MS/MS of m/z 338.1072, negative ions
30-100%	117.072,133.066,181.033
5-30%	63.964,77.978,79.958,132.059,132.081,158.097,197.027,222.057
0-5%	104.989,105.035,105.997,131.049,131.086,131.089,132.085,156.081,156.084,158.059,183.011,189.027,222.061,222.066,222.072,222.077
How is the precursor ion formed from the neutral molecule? [M-H]-. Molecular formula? C16H21NO5S. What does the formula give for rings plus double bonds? 7. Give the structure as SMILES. CC1(C)CN(S(=O)(=O)c2ccc(C3CC3)cc2)C(C(=O)O)CO1. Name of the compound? 4-(4-cyclopropylbenzenesulfonyl)-6,6-dimethylmorpholine-3-carboxylic acid. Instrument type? Bruker timsTOF Pro 2. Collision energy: 60 eV. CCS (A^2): 182.7.
